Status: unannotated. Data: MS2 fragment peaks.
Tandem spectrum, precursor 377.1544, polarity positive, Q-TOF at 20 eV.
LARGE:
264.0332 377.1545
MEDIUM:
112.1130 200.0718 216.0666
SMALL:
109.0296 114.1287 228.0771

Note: [M+H]+ assumed; M = 377.1544 - 1.0073 = 376.1471 Da.
10 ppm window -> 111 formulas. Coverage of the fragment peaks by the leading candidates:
C20H20N6S +0.3 ppm, 79%
C11H24Cl2F2N8 +0.6 ppm, 87%
C17H18F2N6O2 +3.2 ppm, 32%
C19H24N2O4S +3.8 ppm, 99%
Best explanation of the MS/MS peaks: C19H24N2O4S (+3.8 ppm, RDBE 9).
Subformula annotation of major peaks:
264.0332 C12H10NO4S+, loss of C7H15N
200.0718 C12H10NO2+, loss of C7H15NO2S
114.1287 C7H16N+, loss of C12H9NO4S
112.1130 C7H14N+, loss of C12H11NO4S
109.0296 C6H5O2+, loss of C13H20N2O2S
Cleaved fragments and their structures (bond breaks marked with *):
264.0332 *S(=O)(=O)c1ccc(NC(=O)c2occc2C)cc1
200.0718 *c1ccc(NC(=O)c2occc2C)cc1
114.1287 *N1CC(C)CC(C)C1
112.1130 *N1CC(C)CC(C)C1
Everything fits c1(S(=O)(=O)N2CC(C)CC(C)C2)ccc(NC(=O)c2occc2C)cc1, a C19H24N2O4S molecule.
